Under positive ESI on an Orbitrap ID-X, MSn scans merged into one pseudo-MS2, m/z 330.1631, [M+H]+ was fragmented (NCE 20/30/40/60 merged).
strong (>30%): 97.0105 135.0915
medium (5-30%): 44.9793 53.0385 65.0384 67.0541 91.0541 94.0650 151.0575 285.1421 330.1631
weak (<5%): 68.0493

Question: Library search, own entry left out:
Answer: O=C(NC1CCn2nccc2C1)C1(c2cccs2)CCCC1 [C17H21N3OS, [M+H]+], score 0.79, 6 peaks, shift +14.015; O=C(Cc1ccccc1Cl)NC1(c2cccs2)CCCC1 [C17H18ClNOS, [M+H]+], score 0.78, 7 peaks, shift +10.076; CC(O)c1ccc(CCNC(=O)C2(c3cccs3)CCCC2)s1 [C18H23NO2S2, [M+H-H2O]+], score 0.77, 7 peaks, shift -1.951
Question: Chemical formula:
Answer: C18H23N3OS
Question: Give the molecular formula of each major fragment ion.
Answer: 151.0575 C9H11S+, 135.0915 C8H11N2+, 97.0105 C5H5S+, 94.0650 C6H8N+, 67.0541 C5H7+, 65.0384 C5H5+, 53.0385 C4H5+
Question: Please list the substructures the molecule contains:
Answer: amide; thiophene; pyrazole
Question: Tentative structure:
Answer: Cn1nc(CNC(=O)C2(c3cccs3)CCCC2)cc1C1CC1
